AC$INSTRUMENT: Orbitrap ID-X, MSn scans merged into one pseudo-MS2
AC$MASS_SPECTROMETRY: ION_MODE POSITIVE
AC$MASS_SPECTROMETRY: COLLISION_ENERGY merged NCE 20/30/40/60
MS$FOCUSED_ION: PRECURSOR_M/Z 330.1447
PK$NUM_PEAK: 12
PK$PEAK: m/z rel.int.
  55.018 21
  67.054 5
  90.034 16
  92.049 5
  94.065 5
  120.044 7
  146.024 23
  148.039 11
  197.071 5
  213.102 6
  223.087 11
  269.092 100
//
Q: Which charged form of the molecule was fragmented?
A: [M+H]+
Q: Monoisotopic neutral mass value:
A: 329.1376
Q: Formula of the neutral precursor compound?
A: C17H19N3O4
Q: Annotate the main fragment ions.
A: 269.092 C15H13N2O3+; 223.087 C14H11N2O+; 148.039 C8H6NO2+; 146.024 C8H4NO2+; 90.034 C6H4N+
Q: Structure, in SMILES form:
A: CON(C)C(=O)c1ccccc1NC(=O)c1noc2c1CCCC2
Q: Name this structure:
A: N-{2-[methoxy(methyl)carbamoyl]phenyl}-4,5,6,7-tetrahydro-1,2-benzoxazole-3-carboxamide
